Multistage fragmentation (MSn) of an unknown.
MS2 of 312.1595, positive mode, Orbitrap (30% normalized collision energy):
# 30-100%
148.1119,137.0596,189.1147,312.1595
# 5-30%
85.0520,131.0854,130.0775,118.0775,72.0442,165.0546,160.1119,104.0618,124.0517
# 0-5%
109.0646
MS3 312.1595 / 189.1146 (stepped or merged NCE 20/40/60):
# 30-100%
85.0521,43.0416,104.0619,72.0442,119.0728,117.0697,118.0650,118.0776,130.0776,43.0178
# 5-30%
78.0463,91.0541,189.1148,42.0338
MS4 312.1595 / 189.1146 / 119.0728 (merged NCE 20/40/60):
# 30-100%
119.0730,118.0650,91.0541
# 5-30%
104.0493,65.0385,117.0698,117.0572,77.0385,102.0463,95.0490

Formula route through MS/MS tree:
C19H22NO3+, minus C7H7O2 gives C12H15NO+, minus C4H6O gives C8H9N+
- State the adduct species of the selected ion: [M+H]+
- Which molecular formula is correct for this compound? C19H21NO3
- In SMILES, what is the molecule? COc1ccc(OCC(=O)N2CCC(c3ccccc3)C2)cc1
